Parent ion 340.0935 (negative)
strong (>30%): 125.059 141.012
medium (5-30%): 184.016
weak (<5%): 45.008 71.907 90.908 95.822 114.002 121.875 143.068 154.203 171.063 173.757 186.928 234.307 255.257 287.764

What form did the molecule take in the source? [M-H]-
Enter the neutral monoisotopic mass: 341.1030
Formula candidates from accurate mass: C12H21ClF5NS (+1.3 ppm), C16H20ClNO5 (-6.5 ppm), C13H25ClNO3PS (+7.8 ppm); 79 CHNOPSFCl formulas within 10 ppm
Suggest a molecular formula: C16H20ClNO5
Can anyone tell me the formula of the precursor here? C16H19ClNO5-
Fragmentation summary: 125.059 C7H9O2-
Elucidated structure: COc1cc(C(=O)NCC(C(=O)O)C2CCOCC2)ccc1Cl
Name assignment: 3-[(4-chloro-3-methoxyphenyl)formamido]-2-(oxan-4-yl)propanoic acid
MS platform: Bruker timsTOF Pro 2
CE: 60 eV
CCS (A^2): 181.7
